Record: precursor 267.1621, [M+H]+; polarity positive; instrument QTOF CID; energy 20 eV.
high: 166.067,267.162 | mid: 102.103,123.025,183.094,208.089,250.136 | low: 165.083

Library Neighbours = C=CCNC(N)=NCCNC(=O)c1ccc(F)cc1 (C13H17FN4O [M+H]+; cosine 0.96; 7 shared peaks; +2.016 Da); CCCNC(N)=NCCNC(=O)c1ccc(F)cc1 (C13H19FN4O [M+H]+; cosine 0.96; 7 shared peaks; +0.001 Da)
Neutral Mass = 266.1543
Formula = C13H19FN4O
Neutral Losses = H3N (ammonia) to 250.136
Groups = amide, guanidine, benzene ring, aryl fluoride
Smiles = CC(C)NC(N)=NCCNC(=O)c1ccc(F)cc1
